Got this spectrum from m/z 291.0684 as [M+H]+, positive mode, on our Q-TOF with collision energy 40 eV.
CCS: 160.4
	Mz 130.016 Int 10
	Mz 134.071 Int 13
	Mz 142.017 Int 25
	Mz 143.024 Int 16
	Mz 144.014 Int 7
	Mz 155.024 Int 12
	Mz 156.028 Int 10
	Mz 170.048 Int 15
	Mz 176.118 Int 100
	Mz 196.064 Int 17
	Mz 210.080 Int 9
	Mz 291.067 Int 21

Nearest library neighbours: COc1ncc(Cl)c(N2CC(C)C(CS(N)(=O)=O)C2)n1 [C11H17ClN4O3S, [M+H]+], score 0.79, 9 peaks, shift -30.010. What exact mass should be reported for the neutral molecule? 290.0604. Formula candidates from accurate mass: C10H15ClN4O2S (+2.4 ppm), C9H15N4O3PS (+3.0 ppm), C15H11FO5 (+7.1 ppm); 52 CHNOPSFCl formulas within 10 ppm. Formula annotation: C10H15ClN4O2S. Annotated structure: CC1CN(c2ncncc2Cl)CC1CS(N)(=O)=O.
